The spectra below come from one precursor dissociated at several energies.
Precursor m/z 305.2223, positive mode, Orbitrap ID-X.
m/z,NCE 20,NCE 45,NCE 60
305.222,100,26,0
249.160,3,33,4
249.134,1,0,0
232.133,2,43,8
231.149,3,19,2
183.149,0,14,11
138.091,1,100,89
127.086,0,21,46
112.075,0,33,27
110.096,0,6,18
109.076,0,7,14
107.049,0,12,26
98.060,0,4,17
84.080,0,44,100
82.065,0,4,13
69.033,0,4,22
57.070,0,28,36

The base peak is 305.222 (C18H29N2O2+) when the collision energy is low and 84.080 (C5H10N+) when it is high.
Give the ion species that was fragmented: [M+H]+
What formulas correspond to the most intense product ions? 249.160 C14H21N2O2+, 232.133 C14H18NO2+, 231.149 C14H19N2O+, 183.149 C10H19N2O+, 138.091 C8H12NO+, 127.086 C6H11N2O+, 112.075 C6H10NO+, 110.096 C7H12N+
Provide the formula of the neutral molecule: C18H28N2O2
Structure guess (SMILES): CC(C)(C)NC(=O)C1CCN(CCCOc2ccccc2)C1
